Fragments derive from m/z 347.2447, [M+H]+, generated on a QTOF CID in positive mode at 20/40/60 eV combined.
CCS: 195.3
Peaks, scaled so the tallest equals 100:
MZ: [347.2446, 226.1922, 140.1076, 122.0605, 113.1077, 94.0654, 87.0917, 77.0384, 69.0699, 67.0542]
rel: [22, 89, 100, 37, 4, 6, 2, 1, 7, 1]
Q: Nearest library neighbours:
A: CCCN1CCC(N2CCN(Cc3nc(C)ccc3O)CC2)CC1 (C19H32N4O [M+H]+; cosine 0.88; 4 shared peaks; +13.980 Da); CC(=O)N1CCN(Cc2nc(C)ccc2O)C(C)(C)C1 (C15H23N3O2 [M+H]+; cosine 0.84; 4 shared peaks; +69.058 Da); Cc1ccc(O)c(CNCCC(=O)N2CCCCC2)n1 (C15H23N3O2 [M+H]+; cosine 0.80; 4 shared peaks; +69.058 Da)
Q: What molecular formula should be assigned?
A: C19H30N4O2
Q: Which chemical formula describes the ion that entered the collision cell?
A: C19H31N4O2+
Q: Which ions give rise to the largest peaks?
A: 226.1922 C12H24N3O+, 140.1076 C8H14NO+, 122.0605 C7H8NO+, 94.0654 C6H8N+, 69.0699 C5H9+
Q: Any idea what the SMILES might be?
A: Cc1cc(C)c(C(=O)N2CCN(CCNC(=O)C3CCCC3)CC2)[nH]1
Q: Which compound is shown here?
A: N-{2-[4-(3,5-dimethyl-1H-pyrrole-2-carbonyl)piperazin-1-yl]ethyl}cyclopentanecarboxamide
